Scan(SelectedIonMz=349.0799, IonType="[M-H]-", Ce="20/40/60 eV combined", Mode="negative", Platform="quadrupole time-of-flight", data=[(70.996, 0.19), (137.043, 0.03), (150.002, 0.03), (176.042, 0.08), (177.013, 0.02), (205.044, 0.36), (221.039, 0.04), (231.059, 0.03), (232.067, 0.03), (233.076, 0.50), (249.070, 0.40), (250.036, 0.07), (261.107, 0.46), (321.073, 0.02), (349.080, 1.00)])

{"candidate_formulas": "C15H18N4O2S2 (+0.2 ppm), C14H18Cl2F2N4 (-1.4 ppm), C11H15F5N2O5 (-8.4 ppm); 117 CHNOPSFCl formulas within 10 ppm", "formula": "C15H18N4O2S2", "fragments": "249.070 C12H13N2O2S-; 233.076 C12H13N2OS-; 221.039 C10H9N2O2S-; 205.044 C10H9N2OS-; 176.042 C9H8N2S-", "smiles": "CCNC(=O)c1c(NC(=O)c2snnc2C)sc2c1CCCC2"}
